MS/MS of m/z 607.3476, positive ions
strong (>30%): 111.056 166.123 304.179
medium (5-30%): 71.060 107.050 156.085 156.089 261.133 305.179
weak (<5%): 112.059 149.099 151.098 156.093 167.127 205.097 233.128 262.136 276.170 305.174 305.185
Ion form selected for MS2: [2M+H]+
Formula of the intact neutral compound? C15H21N5O2
Which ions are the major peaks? 304.179 C15H22N5O2+, 261.133 C13H17N4O2+, 166.123 C10H16NO+, 156.089 C5H10N5O+, 107.050 C7H7O+
What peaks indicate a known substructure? 107.050 = hydroxybenzyl
Identify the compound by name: 1-(2-aminoethyl)-N-[4-(4-hydroxyphenyl)butan-2-yl]-1H-1,2,3-triazole-4-carboxamide
Write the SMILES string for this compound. CC(CCc1ccc(O)cc1)NC(=O)c1cn(CCN)nn1
Instrument: Bruker timsTOF Pro 2
Energy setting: 40 eV
Collision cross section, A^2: 236.7
